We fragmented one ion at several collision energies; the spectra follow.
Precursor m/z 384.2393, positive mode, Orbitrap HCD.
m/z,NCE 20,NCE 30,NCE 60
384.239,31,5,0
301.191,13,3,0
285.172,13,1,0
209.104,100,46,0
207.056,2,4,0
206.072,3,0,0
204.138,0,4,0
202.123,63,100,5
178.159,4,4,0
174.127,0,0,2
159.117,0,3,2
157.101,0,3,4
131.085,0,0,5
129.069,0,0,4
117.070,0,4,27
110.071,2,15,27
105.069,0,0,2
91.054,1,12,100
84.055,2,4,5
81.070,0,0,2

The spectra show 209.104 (C9H13N4O2+) as the strongest signal at low energy, with 91.054 (C7H7+) taking its place at high energy.
1. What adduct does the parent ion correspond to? [M+H]+
2. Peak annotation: 301.191 C18H25N2O2+; 209.104 C9H13N4O2+; 202.123 C13H16NO+; 117.070 C9H9+; 110.071 C5H8N3+; 91.054 C7H7+
3. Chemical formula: C21H29N5O2
4. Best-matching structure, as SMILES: COC1CC(c2nncn2C)N(C(=O)N2CCC(Cc3ccccc3)CC2)C1
